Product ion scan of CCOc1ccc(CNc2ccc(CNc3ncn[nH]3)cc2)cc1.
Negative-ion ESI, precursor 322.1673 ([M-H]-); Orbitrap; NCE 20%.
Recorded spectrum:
82.028; 22 / 83.036; 12 / 111.067; 23 / 216.125; 4 / 322.167; 100
